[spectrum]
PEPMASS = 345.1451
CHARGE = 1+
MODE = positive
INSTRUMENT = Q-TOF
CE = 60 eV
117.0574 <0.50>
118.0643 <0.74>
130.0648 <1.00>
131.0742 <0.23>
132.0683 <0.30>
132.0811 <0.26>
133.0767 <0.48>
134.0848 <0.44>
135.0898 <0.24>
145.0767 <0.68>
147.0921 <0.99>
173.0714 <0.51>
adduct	[M+H]+
formula	C18H20N2O5
smiles	COCC(=O)N1CCc2c(NC(=O)C3(C(=O)O)CC=CC3)cccc21
